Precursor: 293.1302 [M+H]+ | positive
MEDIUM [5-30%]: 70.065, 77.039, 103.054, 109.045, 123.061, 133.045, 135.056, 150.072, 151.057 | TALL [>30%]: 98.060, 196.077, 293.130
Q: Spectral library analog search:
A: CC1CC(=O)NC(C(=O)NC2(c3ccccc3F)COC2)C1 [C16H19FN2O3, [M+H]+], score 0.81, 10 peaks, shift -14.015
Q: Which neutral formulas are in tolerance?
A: C7H19ClF2N6O2 (+1.1 ppm), C15H17FN2O3 (+2.1 ppm), C15H20N2O2S (-5.6 ppm); 30 CHNOPSFCl formulas within 10 ppm
Q: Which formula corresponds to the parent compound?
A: C15H17FN2O3
Q: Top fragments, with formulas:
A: 196.077 C10H11FNO2+, 109.045 C7H6F+, 98.060 C5H8NO+
Q: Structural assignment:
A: CN1C(=O)CCC1C(=O)NC1(c2ccccc2F)COC1
Q: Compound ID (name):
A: (2R)-N-[3-(2-fluorophenyl)oxetan-3-yl]-1-methyl-5-oxopyrrolidine-2-carboxamide
Q: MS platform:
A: Bruker timsTOF Pro 2
Q: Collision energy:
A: 20/40/60 eV combined
Q: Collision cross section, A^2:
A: 170.0
